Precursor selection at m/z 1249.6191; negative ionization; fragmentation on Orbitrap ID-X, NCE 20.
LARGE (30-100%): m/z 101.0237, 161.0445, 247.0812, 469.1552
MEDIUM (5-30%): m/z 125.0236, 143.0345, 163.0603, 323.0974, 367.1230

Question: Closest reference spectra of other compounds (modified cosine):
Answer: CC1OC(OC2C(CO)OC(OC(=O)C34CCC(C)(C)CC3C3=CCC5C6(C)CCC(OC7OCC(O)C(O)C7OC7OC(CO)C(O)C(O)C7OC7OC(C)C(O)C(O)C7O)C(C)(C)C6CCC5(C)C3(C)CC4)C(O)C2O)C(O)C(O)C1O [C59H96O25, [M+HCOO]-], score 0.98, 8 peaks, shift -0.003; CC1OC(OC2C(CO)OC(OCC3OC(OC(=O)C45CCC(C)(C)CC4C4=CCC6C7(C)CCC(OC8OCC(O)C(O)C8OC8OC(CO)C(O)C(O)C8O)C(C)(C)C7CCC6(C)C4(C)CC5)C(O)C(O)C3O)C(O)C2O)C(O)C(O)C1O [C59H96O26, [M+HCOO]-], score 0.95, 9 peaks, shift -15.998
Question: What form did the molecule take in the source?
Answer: [M+HCOO]-
Question: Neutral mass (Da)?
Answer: 1204.6241
Question: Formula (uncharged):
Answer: C59H96O25
Question: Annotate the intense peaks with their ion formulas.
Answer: 469.1552 C18H29O14-; 367.1230 C14H23O11-; 323.0974 C12H19O10-; 247.0812 C10H15O7-; 163.0603 C6H11O5-; 161.0445 C6H9O5-; 125.0236 C6H5O3-; 101.0237 C4H5O3-
Question: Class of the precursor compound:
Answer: Lipids and lipid-like molecules / Prenol lipids
Question: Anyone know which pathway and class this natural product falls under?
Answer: Terpenoids; Triterpenoids; Oleanane triterpenoids
Question: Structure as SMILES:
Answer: CC1OC(OC2C(CO)OC(OCC3OC(OC(=O)C45CCC(C)(C)CC4C4=CCC6C7(C)CCC(OC8OCC(O)C(O)C8OC8OC(C)C(O)C(O)C8O)C(C)(C)C7CCC6(C)C4(C)CC5)C(O)C(O)C3O)C(O)C2O)C(O)C(O)C1O
Question: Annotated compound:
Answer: Hederasaponin B
Question: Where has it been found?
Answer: Hedera helix, Eleutherococcus senticosus, Anemone flaccida, Pulsatilla cernua, among others
